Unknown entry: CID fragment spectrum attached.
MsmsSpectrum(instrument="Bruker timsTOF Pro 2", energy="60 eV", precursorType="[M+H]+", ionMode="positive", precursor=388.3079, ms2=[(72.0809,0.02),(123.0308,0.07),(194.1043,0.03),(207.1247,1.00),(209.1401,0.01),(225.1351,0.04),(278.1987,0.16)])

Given [M+H]+, one obtains M = 388.3079 - 1.0073 = 387.3006 Da.
Taking C22H37N5O from the 9 candidates at 10 ppm (+2.1 ppm error, RDBE 7).
Product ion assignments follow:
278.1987 C14H24N5O+, loss of C8H14
207.1247 C10H15N4O+, loss of C12H23N
Pretty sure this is CCC1(C)CCN(c2nnc(C(=O)N3CCCC3)n2CCC(C)(C)C2CC2)C1 - formula checks out as C22H37N5O.
